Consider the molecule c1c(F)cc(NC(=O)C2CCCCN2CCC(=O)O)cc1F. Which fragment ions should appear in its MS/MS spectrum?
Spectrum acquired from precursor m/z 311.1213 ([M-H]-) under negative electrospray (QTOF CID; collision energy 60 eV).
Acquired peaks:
88.0194 9 C6H2N-
108.0254 13 C6H3FN-
128.0321 100 C6H4F2N-
239.0999 2 C12H13F2N2O-
